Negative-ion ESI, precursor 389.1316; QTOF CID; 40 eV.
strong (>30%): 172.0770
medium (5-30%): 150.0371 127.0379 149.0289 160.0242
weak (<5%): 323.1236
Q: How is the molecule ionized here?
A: [M+HCOO]-
Q: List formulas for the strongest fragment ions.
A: 172.0770 C11H10NO-; 127.0379 C7H5F2-
Q: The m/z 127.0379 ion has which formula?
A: C7H5F2-
Q: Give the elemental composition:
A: C19H18F2N2O2
Q: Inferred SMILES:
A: CC(NC(=O)Cc1c(F)cccc1F)c1ccc2c(c1)CCC(=O)N2
